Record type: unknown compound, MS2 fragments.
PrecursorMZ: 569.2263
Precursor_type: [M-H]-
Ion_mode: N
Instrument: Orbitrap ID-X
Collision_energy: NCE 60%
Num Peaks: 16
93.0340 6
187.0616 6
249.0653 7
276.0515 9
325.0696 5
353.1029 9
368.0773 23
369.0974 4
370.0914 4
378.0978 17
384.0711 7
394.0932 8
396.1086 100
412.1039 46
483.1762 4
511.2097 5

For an [M-H]- ion, the uncharged species has mass 569.2263 + 1.0073 = 570.2336 Da.
Q: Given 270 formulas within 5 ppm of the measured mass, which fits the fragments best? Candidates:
C29H44ClO5PS 0.0 ppm, 86%
C29H38N4O4S2 +0.2 ppm, 92%
C25H43FO9S2 +0.6 ppm, 87%
C29H30N8O5 -0.6 ppm, 98%
We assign C29H30N8O5, which fits the MS/MS peaks best (-0.6 ppm; RDBE = 19).
Working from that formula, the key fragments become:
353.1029 C21H13N4O2-, loss of C8H16N4O3
276.0515 C14H6N5O2-, loss of C15H23N3O3
93.0340 C6H5O-, loss of C23H24N8O4
Annotation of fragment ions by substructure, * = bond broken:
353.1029 *c1ccc(C(=O)Nc2cccc(Oc3cc4c(cn3)nc(*)n4CC)c2)cc1
Annotation: CCn1c(-c2nonc2N)nc2cnc(Oc3cccc(NC(=O)c4ccc(OCCN5CCOCC5)cc4)c3)cc21, C29H30N8O5
